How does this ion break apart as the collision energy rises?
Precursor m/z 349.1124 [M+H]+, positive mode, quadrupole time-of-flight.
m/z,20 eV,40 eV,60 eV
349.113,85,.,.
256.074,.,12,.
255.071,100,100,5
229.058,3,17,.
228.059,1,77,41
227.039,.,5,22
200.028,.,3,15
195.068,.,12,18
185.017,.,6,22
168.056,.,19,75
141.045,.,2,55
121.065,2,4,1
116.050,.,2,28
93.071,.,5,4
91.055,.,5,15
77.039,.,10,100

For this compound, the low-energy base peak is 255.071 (C13H11N4S+) and the high-energy base peak is 77.039 (C6H5+).
Question: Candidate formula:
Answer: C19H16N4OS
Question: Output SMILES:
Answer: c1ccc(OCCSc2ncnc3c2cnn3-c2ccccc2)cc1
